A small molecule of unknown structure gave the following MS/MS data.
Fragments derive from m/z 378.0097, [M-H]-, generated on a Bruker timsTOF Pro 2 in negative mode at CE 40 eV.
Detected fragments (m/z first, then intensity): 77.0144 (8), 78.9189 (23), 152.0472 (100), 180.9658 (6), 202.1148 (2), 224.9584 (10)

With [M-H]- as the ion type, we get M = 378.0097 + 1.0073 = 379.0170.
Elemental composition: C15H14BrN3O4, +0.5 ppm, RDBE 10.
Consistent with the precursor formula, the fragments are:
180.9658 C8H6Br-, loss of C7H7N3O4
152.0472 C6H6N3O2-, loss of C9H7BrO2
78.9189 Br-, loss of C15H13N3O4; bromide
77.0144 C4HN2-, loss of C11H12BrNO4
Compound: COc1ccc(C(=O)NC(CC(=O)O)c2ccc(Br)cc2)nn1; Formula: C15H14BrN3O4
